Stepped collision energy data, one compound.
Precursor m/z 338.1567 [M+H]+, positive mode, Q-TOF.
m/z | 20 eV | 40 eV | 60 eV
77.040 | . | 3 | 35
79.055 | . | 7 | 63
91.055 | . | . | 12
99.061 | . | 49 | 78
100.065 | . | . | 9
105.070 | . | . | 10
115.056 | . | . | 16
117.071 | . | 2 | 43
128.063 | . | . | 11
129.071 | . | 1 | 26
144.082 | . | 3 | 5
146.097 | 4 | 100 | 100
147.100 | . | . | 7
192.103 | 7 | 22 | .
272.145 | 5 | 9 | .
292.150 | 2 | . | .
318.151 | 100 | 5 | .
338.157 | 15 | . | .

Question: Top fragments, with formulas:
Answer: 318.151 C18H21FNO3+, 129.071 C7H10FO+, 128.063 C7H9FO+, 115.056 C6H8FO+, 99.061 C6H8F+
Question: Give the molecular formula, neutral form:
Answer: C18H21F2NO3
Question: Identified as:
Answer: 1-(4,4-difluorocyclohexanecarbonyl)-3-phenylpyrrolidine-3-carboxylic acid
Question: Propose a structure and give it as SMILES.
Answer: O=C(C1CCC(F)(F)CC1)N1CCC(C(=O)O)(c2ccccc2)C1
